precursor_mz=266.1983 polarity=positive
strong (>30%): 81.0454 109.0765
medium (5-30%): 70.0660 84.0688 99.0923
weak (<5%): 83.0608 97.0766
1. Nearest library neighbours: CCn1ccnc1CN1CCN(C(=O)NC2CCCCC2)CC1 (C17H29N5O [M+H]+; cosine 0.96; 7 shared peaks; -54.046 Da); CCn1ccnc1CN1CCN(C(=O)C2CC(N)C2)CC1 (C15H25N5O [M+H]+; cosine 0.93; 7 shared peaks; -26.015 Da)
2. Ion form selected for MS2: [M+H]+
3. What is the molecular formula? C13H23N5O
4. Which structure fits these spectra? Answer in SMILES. C1CN(Cc2nccn2CC)CCN1C(=O)NCC
5. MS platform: Bruker timsTOF Pro 2
6. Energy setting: 60 eV
